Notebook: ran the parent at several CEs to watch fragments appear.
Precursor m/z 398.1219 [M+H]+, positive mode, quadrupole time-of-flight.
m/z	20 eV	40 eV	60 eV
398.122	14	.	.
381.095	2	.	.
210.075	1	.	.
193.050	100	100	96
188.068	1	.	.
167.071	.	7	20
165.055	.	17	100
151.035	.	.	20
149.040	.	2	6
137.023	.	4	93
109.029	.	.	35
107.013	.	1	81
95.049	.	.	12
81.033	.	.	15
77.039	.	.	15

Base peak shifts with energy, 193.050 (C10H9O4+) first, then 165.055 (C9H9O3+) at the top of the ramp.
formula: C19H18F3NO5
smiles: COc1cc(C(=O)NC(CO)c2ccc(C(F)(F)F)cc2)cc2c1OCCO2
